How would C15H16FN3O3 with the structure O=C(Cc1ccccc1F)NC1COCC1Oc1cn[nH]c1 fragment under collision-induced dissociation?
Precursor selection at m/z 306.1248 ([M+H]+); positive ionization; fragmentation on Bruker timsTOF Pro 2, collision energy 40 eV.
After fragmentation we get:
mass,abundance
80.0499,3
83.0289,4
85.0401,7
86.0608,5
97.0405,5
107.0611,8
109.0454,100
123.0563,7
126.0673,3
135.0562,7
141.0671,4
143.0828,3
153.0667,2
154.0672,4
170.0931,11
206.0985,16
CCS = 164.6
